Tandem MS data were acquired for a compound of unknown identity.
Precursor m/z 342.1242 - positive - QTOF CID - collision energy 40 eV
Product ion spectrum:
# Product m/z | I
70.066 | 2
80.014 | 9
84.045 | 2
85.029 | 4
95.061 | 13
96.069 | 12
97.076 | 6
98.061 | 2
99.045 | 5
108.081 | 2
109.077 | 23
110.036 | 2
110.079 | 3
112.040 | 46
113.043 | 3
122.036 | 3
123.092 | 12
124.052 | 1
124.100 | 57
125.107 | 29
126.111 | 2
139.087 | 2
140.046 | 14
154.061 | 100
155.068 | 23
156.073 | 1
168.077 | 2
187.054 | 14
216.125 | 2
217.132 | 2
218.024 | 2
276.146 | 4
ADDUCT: [M+H]+
PRECURSOR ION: C13H20N5O4S+
FRAGMENTS: 187.054 C7H11N2O2S+, 154.061 C6H8N3O2+, 140.046 C5H6N3O2+, 125.107 C7H13N2+, 124.100 C7H12N2+, 109.077 C6H9N2+, 96.069 C5H8N2+, 95.061 C5H7N2+
FORMULA: C13H19N5O4S
RDBE: 7
GROUPS: ester; methoxy; aniline nitrogen; sulfonamide; pyrazole
SMILES: CCn1nc(C)c(S(=O)(=O)Nc2cc(C(=O)OC)n(C)n2)c1C
